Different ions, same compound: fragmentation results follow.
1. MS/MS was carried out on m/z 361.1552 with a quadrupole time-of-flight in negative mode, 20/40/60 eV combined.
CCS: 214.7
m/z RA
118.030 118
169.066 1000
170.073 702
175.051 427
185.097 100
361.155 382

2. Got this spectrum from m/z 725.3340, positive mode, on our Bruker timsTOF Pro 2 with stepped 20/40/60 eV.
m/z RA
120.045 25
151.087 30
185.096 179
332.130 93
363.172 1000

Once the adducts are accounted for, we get 362.1625 from 361.1552 as [M-H]-, 362.1634 from 725.3340 as [2M+H]+.
1. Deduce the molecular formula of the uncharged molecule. C22H22N2O3
2. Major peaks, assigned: from the [M-H]- precursor, 185.097 C13H13O-; 175.051 C9H7N2O2-; 170.073 C12H10O-; 169.066 C12H9O-; 118.030 C7H4NO-
3. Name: 4-[2-(6-methoxynaphthalen-2-yl)propanamido]-N-methylbenzamide
4. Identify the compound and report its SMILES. C(=O)(Nc1ccc(C(=O)NC)cc1)C(C)c1ccc2cc(OC)ccc2c1
